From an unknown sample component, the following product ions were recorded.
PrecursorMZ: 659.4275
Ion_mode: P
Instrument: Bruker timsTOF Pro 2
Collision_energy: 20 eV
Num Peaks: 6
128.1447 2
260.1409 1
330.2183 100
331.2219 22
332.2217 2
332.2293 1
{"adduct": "[2M+H]+", "neutral_mass": "329.2103", "precursor_ion": "C38H55N6O4+", "fragments": "330.2183 C19H28N3O2+", "formula": "C19H27N3O2", "rdbe": "8", "groups": "lactam; urea; benzene ring", "smiles": "CC(C)C(C)N(C(=O)NCC1CC(=O)Nc2ccccc21)C1CC1"}
